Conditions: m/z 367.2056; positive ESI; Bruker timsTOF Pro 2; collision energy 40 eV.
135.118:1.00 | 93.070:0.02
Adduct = [M+H]+
Candidate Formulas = C19H28ClFN4 (-0.9 ppm), C19H30N2O3S (+1.7 ppm), C15H32ClN4O2P (+8.7 ppm); 48 CHNOPSFCl formulas within 10 ppm
Formula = C19H30N2O3S
Fragments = 135.118 C10H15+
Groups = amide, sulfonamide, piperazine
Smiles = CC1(S(=O)(=O)N2CCN(C(=O)C34CC5CC(CC(C5)C3)C4)CC2)CC1
